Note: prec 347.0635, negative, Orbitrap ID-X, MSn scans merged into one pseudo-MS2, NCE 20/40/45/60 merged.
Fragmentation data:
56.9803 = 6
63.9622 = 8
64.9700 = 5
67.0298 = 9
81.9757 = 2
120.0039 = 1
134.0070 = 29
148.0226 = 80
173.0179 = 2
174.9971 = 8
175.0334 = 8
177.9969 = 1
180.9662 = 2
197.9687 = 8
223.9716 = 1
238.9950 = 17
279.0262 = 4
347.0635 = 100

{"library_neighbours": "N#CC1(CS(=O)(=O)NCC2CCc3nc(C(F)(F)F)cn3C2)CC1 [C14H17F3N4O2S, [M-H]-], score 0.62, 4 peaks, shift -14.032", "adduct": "[M-H]-", "neutral_mass": "348.0715", "formula": "C15H16N4O2S2", "fragments": "279.0262 C12H11N2O2S2-, 238.9950 C9H7N2O2S2-, 197.9687 C7H4NO2S2-, 134.0070 C7H4NS-, 67.0298 C3H3N2-, 64.9700 HO2S-, 63.9622 O2S-", "groups": "sulfonamide; pyridine; thiophene; pyrazole", "smiles": "O=S(=O)(NC1CC(Cn2cccn2)C1)c1cnc2ccsc2c1"}
